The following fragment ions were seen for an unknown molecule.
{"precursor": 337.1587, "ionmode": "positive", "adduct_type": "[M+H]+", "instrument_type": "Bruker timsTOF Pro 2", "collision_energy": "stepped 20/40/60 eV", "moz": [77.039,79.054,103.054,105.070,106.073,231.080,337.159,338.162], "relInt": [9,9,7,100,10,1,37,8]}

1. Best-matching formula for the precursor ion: C17H25N2O3S+
2. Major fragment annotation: 105.070 C8H9+, 103.054 C8H7+, 79.054 C6H7+, 77.039 C6H5+
3. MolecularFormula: C17H24N2O3S
4. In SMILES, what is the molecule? Cc1cccc(CN2CCN(C(=O)C3CCS(=O)(=O)C3)CC2)c1
